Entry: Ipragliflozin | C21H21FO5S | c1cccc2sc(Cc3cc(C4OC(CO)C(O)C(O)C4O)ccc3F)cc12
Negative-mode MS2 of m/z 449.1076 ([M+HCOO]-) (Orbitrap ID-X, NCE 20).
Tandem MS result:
44.9977 100
325.0691 12
403.1008 11 C21H20FO5S-
